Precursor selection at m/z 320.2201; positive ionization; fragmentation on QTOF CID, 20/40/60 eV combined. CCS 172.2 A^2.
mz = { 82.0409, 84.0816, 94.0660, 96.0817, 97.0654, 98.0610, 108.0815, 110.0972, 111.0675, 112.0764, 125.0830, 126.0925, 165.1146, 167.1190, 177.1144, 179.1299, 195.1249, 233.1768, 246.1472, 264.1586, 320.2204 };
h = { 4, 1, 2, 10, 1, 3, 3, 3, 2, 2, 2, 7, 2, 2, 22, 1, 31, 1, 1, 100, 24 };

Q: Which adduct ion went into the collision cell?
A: [M+H]+
Q: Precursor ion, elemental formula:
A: C15H26N7O+
Q: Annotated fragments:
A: 264.1586 C11H18N7O+; 195.1249 C9H15N4O+; 177.1144 C9H13N4+; 126.0925 C7H12NO+; 108.0815 C7H10N+; 98.0610 C5H8NO+; 96.0817 C6H10N+; 82.0409 C3H4N3+
Q: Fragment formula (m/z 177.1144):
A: C9H13N4+
Q: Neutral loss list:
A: C4H8 (butene) to 264.1586
Q: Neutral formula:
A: C15H25N7O
Q: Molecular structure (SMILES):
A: CC(C)(C)n1ncnc1CN1CCCC(O)(Cn2ccnn2)C1
